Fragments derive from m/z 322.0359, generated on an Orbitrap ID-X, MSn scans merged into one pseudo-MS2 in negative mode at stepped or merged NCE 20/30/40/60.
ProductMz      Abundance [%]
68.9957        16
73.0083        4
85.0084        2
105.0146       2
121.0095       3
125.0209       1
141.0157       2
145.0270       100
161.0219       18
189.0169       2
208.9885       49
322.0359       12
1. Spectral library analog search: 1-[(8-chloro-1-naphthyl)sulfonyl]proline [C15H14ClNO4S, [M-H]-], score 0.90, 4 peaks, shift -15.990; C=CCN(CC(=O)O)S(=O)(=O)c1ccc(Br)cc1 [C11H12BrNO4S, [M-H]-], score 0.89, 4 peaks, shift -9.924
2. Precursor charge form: [M-H]-
3. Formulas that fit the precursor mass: C12H12F3NO4S (-2.3 ppm), C9H12F2N5O2PS (+4.5 ppm), C12H18ClNO3S2 (+4.7 ppm); 41 CHNOPSFCl formulas within 5 ppm
4. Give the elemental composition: C12H12F3NO4S
5. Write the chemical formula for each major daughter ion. 208.9885 C7H4F3O2S-; 145.0270 C7H4F3-; 73.0083 C6H-; 68.9957 CF3-
6. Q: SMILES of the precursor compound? N1(S(=O)(=O)c2cccc(C(F)(F)F)c2)CCCC1C(=O)O
